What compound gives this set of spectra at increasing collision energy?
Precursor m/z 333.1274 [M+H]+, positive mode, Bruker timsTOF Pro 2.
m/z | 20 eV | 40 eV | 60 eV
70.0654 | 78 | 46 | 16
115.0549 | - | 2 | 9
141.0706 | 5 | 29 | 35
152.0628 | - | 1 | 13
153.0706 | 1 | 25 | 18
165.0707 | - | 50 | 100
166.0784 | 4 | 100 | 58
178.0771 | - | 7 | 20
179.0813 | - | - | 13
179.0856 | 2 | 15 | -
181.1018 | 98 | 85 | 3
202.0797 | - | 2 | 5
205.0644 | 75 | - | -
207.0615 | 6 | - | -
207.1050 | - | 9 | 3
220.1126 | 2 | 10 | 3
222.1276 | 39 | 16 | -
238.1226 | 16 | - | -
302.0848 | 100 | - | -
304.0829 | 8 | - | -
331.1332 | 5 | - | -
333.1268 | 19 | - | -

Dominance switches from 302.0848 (C16H16NO3S+) to 165.0707 (C13H9+) across the collision energy range.
Q: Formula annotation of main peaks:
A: 302.0848 C16H16NO3S+; 238.1226 C16H16NO+; 222.1276 C16H16N+; 220.1126 C16H14N+; 205.0644 C7H13N2O3S+; 181.1018 C14H13+; 179.0856 C14H11+; 178.0771 C6H14N2O2S+
Q: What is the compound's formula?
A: C17H20N2O3S
Q: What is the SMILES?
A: CNS(=O)(=O)CC(=O)N1CCCC1c1cccc2ccccc12
Q: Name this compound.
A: N-methyl-2-[2-(naphthalen-1-yl)pyrrolidin-1-yl]-2-oxoethane-1-sulfonamide
